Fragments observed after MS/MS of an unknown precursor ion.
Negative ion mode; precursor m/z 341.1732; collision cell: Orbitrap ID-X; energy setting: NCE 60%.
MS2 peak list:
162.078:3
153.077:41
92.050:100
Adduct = [M-H]-
Formula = C17H22N6O2
Smiles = CN(C)c1nc(N2CCOCC2)ncc1NC(=O)Nc1ccccc1
